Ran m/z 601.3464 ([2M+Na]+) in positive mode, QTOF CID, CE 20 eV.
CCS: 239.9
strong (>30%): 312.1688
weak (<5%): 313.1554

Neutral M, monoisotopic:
289.1790
Neutral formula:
C16H23N3O2
Ion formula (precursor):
C32H46N6NaO4+
Main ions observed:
312.1688 C16H23N3NaO2+
